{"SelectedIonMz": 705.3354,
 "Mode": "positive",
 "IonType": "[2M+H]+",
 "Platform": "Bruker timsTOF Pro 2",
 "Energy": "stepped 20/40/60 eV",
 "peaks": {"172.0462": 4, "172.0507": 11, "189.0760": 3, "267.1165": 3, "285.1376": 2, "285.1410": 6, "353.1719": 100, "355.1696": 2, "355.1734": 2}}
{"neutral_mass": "352.1648", "formula": "C18H20N6O2", "name": "rac-N-[(1R,2R)-2-hydroxy-4-[(1H-imidazol-1-yl)methyl]cyclopentyl]-4-(4H-1,2,4-triazol-4-yl)benzamide", "smiles": "O=C(NC1CC(Cn2ccnc2)CC1O)c1ccc(-n2cnnc2)cc1"}
